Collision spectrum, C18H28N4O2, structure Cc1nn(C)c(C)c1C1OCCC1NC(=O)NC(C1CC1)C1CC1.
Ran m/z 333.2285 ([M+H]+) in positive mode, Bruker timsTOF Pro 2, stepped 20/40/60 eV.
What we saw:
30-100%: 95.0859, 196.1452. 5-30%: 111.0922, 123.0922, 166.1345, 178.1347, 223.1443, 333.2294.
